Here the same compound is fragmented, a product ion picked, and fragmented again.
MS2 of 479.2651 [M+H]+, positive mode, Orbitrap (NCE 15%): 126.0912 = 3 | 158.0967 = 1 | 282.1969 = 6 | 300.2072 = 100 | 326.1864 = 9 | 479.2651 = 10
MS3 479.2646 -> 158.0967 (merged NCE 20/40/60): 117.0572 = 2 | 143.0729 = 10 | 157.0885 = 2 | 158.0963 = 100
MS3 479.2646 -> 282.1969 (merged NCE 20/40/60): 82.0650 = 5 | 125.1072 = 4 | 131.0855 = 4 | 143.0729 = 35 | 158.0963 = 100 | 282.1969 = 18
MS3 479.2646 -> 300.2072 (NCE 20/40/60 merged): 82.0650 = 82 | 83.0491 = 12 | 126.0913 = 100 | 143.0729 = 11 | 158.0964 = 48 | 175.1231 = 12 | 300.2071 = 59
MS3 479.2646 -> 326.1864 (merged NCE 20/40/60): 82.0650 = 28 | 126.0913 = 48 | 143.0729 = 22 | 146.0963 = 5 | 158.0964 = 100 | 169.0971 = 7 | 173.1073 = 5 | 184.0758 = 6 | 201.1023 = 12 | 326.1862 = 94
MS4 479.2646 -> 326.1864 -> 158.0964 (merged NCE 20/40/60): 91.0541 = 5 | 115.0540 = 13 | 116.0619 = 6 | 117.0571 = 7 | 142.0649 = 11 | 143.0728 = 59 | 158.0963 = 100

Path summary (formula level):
C27H35N4O4+ -(C16H23N3O4)-> C11H12N+
C27H35N4O4+ -(C9H11NO4)-> C18H24N3+
C27H35N4O4+ -(C9H9NO3)-> C18H26N3O+
C27H35N4O4+ -(C8H11NO2)-> C19H24N3O2+ -(C8H12N2O2)-> C11H12N+
formula	C27H34N4O4
smiles	c1(C)c(C(=O)N2CCC(CC(=O)NCCc3c[nH]c4ccc(C)cc34)CC2)[nH]c(C)c1C(=O)OC
